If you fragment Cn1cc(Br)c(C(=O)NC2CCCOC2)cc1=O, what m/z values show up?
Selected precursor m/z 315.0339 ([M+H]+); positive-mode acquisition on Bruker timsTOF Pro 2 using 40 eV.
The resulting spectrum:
(78.034,9) C5H4N+
(80.050,8) C5H6N+
(81.058,7) C5H7N+
(109.053,14) C6H7NO+
(144.929,10)
(152.059,15) C7H8N2O2+
(155.945,13) C5H3BrN+
(157.961,33) C5H5BrN+
(185.956,71) C6H5BrNO+
(187.971,97) C6H7BrNO+
(213.951,100) C7H5BrNO2+
(230.977,87) C7H8BrN2O2+
(315.034,7) C12H16BrN2O3+
CCS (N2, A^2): 164.5
